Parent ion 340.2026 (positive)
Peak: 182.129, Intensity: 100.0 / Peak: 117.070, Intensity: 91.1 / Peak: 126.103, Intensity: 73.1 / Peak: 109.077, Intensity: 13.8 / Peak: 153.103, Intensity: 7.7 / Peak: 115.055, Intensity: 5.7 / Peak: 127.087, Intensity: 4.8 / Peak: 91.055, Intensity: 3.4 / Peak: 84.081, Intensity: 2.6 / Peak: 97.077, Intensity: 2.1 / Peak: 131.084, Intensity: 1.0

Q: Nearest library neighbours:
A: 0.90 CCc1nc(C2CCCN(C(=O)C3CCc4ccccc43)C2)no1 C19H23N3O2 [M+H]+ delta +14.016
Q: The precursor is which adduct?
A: [M+H]+
Q: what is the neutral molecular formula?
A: C20H25N3O2
Q: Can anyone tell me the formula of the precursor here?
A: C20H26N3O2+
Q: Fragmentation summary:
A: 182.129 C9H16N3O+; 153.103 C8H13N2O+; 127.087 C6H11N2O+; 126.103 C6H12N3+; 117.070 C9H9+; 115.055 C9H7+; 109.077 C6H9N2+; 91.055 C7H7+
Q: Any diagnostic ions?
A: 91.055 = benzyl/tropylium; 84.081 = tetrahydropyridinium (piperidine type)
Q: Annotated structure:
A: CCc1nc(C2CCCN(C(=O)CC3CCc4ccccc43)C2)no1
Q: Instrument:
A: Bruker timsTOF Pro 2
Q: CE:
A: 40 eV
Q: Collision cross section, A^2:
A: 177.4
